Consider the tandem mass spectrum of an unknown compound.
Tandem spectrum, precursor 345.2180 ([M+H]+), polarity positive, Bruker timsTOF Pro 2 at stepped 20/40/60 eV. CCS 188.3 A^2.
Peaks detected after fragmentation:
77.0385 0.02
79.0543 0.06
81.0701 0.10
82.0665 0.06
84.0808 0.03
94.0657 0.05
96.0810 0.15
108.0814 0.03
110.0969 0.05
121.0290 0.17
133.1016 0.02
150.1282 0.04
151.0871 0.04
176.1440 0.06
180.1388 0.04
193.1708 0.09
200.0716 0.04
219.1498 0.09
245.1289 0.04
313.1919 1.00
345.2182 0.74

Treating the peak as [M+H]+ leaves a neutral of 345.2180 - 1.0073 = 344.2107 Da.
Entry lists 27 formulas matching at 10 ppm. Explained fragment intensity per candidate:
C13H28N8OS +0.1 ppm, 88%
C20H28N2O3 +2.1 ppm, 97%
C10H26F2N8O3 +3.3 ppm, 63%
C15H29ClN6O +4.6 ppm, 93%
C14H29N6O2P +5.1 ppm, 94%
Note: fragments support C20H28N2O3 best. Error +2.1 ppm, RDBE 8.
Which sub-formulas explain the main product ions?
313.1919 C19H25N2O2+, loss of methanol (CH4O)
219.1498 C13H19N2O+, loss of C7H10O2
193.1708 C12H21N2+, loss of C8H8O3
176.1440 C12H18N+, loss of C8H11NO3
121.0290 C7H5O2+, loss of C13H24N2O
96.0810 C6H10N+, loss of C14H19NO3
82.0665 C5H8N+, loss of C15H21NO3
81.0701 C6H9+, loss of C14H20N2O3
79.0543 C6H7+, loss of C14H22N2O3
All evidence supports C20H28N2O3 with the connectivity COC1(CN2CCC3(CC2)CNC(=O)c2ccccc2O3)CCCC1.
